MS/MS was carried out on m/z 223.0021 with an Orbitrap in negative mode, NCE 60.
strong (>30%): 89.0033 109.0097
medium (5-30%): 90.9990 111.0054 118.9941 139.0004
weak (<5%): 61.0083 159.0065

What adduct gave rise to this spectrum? [M-H]-. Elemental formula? C8H4F4O3. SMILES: O=C(O)c1c(F)cc(OC(F)F)cc1F. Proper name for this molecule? 4-(difluoromethoxy)-2,6-difluorobenzoic acid.
